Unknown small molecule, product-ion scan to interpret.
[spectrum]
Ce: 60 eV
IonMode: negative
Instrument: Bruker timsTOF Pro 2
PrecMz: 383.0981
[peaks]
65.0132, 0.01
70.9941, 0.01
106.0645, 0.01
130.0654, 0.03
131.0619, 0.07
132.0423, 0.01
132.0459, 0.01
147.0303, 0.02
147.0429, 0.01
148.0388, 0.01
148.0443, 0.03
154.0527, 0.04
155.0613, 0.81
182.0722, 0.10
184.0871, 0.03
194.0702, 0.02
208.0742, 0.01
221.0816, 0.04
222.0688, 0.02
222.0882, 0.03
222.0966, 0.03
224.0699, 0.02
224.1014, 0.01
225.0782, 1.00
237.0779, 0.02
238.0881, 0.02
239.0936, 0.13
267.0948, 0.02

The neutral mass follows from [M+HCOO]- as 383.0981 - 44.9982 = 338.0999 Da.
Neutral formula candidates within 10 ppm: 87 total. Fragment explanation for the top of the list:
C10H11FN10O3 -0.2 ppm, 100%
C15H13F3N4O2 +2.5 ppm, 100%
C13H10N10O2 +3.2 ppm, 100%
The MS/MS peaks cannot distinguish C15H13F3N4O2 from C13H10N10O2. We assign C15H13F3N4O2 (+2.5 ppm error, RDBE 10).
Product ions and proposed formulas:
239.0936 C13H11N4O-, loss of C3H3F3O3
225.0782 C12H9N4O-, loss of C4H5F3O3
Structural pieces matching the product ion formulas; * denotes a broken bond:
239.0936 *Cn1cnc2c(cnn2-c2ccccc2C)c1=O
225.0782 *n1cnc2c(cnn2-c2ccccc2C)c1=O
What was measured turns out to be Cc1ccccc1-n1ncc2c(=O)n(CC(O)C(F)(F)F)cnc21, i.e. C15H13F3N4O2.
